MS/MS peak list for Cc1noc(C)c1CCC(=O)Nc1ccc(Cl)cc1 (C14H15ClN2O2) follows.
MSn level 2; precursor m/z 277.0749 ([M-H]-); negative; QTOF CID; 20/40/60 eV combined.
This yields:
83.051	7
106.066	12	C7H8N-
108.045	8	C6H6NO-
109.029	3
124.077	28	C7H10NO-
126.012	42	C6H5ClN-
150.057	4	C8H8NO2-
192.058	3
277.075	100	C14H14ClN2O2-
